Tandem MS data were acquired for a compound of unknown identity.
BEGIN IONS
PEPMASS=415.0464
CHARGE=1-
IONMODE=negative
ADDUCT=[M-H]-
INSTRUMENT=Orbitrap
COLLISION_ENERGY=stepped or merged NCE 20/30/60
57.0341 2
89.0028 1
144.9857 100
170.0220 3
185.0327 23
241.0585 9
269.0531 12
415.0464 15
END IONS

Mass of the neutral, [M-H]- basis: 415.0464 + 1.0073 = 416.0537 Da
Elemental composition C18H13ClF4N2O3 (-3.4 ppm, RDBE 11), picked from 154 formulas within 5 ppm.
Sub-formulas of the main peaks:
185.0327 C8H4F3N2-, loss of C10H8ClFO3
144.9857 C6H3ClFO-, loss of C12H9F3N2O2
Fragment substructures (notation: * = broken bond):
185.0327 *Nc1ccc(C#N)c(C(F)(F)F)c1
144.9857 *Oc1ccc(Cl)c(F)c1
Identified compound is S-23; C18H13ClF4N2O3; CC(O)(COc1ccc(Cl)c(F)c1)C(=O)Nc1ccc(C#N)c(C(F)(F)F)c1
Compound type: Benzene and substituted derivatives / Trifluoromethylbenzenes
